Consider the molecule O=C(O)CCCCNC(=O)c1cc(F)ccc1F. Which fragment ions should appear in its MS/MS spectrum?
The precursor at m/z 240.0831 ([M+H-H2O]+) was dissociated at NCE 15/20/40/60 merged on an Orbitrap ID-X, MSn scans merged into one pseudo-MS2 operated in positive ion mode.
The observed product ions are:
#1 141.0148 [100%] <C7H3F2O+>
#2 63.0229 [64%] <C5H3+>
#3 131.0303 [20%]
#4 111.0240 [8%]
#5 113.0197 [7%] <C6H3F2+>
#6 83.0291 [5%]
#7 93.0135 [4%] <C6H2F+>
#8 57.0135 [3%]
#9 240.0842 [2%] <C12H12F2NO2+>
